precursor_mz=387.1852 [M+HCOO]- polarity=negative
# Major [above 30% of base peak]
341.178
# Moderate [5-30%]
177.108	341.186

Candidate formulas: C17H28FN2O2P (-0.7 ppm), C19H23FN4O (+4.1 ppm), C12H20F2N10 (+8.6 ppm); 41 CHNOPSFCl formulas within 10 ppm. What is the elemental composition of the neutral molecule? C19H23FN4O. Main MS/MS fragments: 341.178 C19H22FN4O-; 177.108 C12H14F-. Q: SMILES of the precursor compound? c1ccc(C2(C(=O)NCc3nncn3C3CC3)CCCCC2)cc1F. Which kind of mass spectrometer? Bruker timsTOF Pro 2. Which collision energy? 20 eV. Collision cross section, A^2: 186.5.
